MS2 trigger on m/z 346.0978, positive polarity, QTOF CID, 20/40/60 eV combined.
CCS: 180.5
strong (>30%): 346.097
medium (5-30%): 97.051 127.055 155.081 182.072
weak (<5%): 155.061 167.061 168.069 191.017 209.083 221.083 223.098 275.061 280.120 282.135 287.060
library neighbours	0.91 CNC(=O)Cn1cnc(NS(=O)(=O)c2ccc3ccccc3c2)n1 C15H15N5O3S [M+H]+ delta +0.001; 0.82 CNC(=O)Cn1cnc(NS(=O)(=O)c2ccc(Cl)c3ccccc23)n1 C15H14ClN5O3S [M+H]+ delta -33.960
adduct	[M+H]+
candidate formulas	C10H18F2N3O6P (+1.1 ppm), C15H15N5O3S (+2.8 ppm), C12H17Cl2N7O (+9.7 ppm); 87 CHNOPSFCl formulas within 10 ppm
formula	C15H15N5O3S
precursor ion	C15H16N5O3S+
smiles	N(c1ncn(CC(=O)NC)n1)S(=O)(=O)c1cccc2ccccc12
